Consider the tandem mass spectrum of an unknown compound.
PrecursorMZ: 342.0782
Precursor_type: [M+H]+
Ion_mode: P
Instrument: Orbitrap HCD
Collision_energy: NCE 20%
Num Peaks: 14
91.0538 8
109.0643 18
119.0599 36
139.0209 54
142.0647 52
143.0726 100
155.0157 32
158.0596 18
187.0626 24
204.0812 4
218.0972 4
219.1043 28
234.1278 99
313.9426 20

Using [M+H]+, the arithmetic 342.0782 - 1.0073 gives 341.0709 Da for M.
Mass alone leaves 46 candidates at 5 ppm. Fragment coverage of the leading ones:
C9H14F3N7S2 +1.5 ppm, 76%
C16H17F2NOS2 -3.0 ppm, 89%
C18H15NO4S -3.7 ppm, 88%
Tied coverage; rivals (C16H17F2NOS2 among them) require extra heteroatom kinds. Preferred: C18H15NO4S, -3.7 ppm, RDBE 12.
Diagnostic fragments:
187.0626 C11H9NO2+, loss of C7H7O2S
155.0157 C7H7O2S+, loss of C11H9NO2
143.0726 C10H9N+, loss of C8H7O4S
142.0647 C10H8N+, loss of C8H8O4S
139.0209 C7H7OS+, loss of C11H9NO3
Likely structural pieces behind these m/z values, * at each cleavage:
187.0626 *N1C(=O)OC(C)(C#C)c2ccccc21
155.0157 *S(=O)(=O)c1ccc(C)cc1
Taken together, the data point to C#CC1(C)OC(=O)N(S(=O)(=O)c2ccc(C)cc2)c2ccccc21 (C18H15NO4S).
